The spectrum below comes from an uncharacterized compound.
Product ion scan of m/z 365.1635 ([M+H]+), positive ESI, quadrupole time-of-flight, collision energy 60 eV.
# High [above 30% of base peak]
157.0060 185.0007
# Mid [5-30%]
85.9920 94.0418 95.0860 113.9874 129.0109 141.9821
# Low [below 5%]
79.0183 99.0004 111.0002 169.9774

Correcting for [M+H]+, the parent compound comes out at 365.1635 - 1.0073 = 364.1562 Da.
10 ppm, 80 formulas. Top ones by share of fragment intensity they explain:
C15H26FN2O5P -0.3 ppm, 100%
C11H25N8O2PS +0.9 ppm, 100%
C19H25ClN2O3 +2.3 ppm, 100%
C18H25N2O4P +2.8 ppm, 100%
C14H26Cl2N6O +4.7 ppm, 100%
Coverage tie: C19H25ClN2O3 and C18H25N2O4P. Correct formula C19H25ClN2O3, mass error +2.3 ppm, RDBE 8.
Proposed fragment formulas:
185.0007 C8H6ClO3+, loss of C11H20N2
157.0060 C7H6ClO2+, loss of C12H20N2O
141.9821 C6H3ClO2+, loss of C13H23N2O
129.0109 C6H6ClO+, loss of C13H20N2O2
113.9874 C5H3ClO+, loss of C14H23N2O2
111.0002 C6H4Cl+, loss of C13H22N2O3
99.0004 C5H4Cl+, loss of C14H22N2O3
95.0860 C7H11+, loss of C12H15ClN2O3
79.0183 C5H3O+, loss of C14H23ClN2O2
We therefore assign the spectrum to COc1cc(C(=O)N2CCN(C3CC4CCC3C4)CC2)cc(Cl)c1O, a compound of formula C19H25ClN2O3.
